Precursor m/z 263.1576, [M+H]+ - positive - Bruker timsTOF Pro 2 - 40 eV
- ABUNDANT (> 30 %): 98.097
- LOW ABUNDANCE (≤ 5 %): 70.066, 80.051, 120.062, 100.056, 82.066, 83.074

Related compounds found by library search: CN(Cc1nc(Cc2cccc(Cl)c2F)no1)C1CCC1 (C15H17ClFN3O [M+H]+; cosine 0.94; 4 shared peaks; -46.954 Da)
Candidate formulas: C14H24ClFO (+1.3 ppm), C12H20F2N2O2 (+4.0 ppm), C14H27ClS (-7.2 ppm); 10 CHNOPSFCl formulas within 10 ppm
What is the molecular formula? C12H20F2N2O2
Annotate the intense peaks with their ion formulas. 98.097 C6H12N+
Structural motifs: amide; alcohol; tertiary amine; pyrrolidine
Identify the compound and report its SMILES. CCN(CC(=O)N1CC(F)(F)CC1CO)C1CC1
